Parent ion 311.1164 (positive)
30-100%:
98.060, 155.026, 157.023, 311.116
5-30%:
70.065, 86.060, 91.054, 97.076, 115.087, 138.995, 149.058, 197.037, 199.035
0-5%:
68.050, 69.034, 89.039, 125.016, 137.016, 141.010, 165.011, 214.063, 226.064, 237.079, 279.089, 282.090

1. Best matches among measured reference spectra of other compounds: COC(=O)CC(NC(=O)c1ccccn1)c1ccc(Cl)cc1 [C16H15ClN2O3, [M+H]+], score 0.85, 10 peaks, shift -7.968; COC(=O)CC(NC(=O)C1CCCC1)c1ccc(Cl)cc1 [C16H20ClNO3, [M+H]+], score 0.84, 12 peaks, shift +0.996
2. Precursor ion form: [M+H]+
3. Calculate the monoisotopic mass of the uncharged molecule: 310.1084
4. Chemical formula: C15H19ClN2O3
5. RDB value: 7
6. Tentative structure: COC(=O)CC(NC(=O)C1CCNC1)c1ccc(Cl)cc1
7. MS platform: Bruker timsTOF Pro 2
8. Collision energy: stepped 20/40/60 eV
9. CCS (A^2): 178.4
